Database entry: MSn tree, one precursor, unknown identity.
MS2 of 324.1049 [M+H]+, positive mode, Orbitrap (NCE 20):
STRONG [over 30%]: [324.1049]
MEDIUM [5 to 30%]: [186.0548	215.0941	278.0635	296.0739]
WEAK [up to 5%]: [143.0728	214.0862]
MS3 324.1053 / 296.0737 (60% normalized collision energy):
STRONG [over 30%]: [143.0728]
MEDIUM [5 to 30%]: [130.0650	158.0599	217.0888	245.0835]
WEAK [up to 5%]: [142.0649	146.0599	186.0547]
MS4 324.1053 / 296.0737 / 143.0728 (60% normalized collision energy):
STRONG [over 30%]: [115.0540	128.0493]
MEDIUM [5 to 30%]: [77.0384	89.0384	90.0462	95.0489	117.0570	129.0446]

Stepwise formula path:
C19H18NO2S+, minus C2H4 gives C17H14NO2S+, minus C7H5O2S gives C10H9N+
{"formula": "C19H17NO2S", "smiles": "O(CC)C(=O)c1cc2ccccc2nc1CSc1ccccc1"}
